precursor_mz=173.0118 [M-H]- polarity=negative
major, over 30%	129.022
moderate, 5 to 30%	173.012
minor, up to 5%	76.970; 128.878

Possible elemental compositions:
C5H7N2O3P (-2.0 ppm), C6H7ClN2O2 (-3.0 ppm)
Give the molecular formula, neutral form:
C6H7ClN2O2
Assigned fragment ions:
129.022 C5H6ClN2-
Precursor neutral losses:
CO2 (carbon dioxide) to 129.022
Number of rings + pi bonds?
4
Enter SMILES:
Cc1c(Cl)cnn1CC(=O)O
MS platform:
Orbitrap ID-X, MSn scans merged into one pseudo-MS2
Which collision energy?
stepped or merged NCE 15/20/40/60
